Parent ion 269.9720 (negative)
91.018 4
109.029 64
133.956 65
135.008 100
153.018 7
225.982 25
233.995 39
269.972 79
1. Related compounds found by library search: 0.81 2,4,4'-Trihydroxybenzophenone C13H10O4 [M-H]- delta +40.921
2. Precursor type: [M-H]-
3. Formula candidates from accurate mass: C8H3FN3O5P (-0.6 ppm), C9H5NO7S (+2.2 ppm), C11H7Cl2NO3 (-3.8 ppm); 13 CHNOPSFCl formulas within 5 ppm
4. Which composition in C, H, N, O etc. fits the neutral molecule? C11H7Cl2NO3
5. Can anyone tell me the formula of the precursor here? C11H6Cl2NO3-
6. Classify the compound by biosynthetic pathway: Alkaloids / Proline alkaloids
7. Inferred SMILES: O=C(c1cc(Cl)c(Cl)[nH]1)c1c(O)cccc1O
8. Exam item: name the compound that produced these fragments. Pyoluteorin
9. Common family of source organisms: Pseudomonadaceae
10. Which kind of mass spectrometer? Orbitrap ID-X
11. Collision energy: 30% (normalized)
